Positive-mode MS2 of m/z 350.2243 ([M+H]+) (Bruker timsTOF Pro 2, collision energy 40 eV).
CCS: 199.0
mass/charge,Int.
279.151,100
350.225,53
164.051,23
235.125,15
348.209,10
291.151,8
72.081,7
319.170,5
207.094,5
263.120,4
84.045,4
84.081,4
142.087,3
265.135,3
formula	C19H28FN3O2
smiles	CCN1CCN(c2ccc(C(=O)N3CC(C)OC(C)C3)cc2F)CC1
